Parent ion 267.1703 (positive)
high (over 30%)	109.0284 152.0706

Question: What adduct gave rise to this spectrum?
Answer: [M+H]+
Question: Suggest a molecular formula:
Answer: C14H22N2O3
Question: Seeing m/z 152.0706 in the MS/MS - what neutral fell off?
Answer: C6H13NO
Question: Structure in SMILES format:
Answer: Cc1occc1C(=O)NCCN1CCOC(C)(C)C1
Question: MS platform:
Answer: Orbitrap ID-X
Question: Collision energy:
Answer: NCE 60
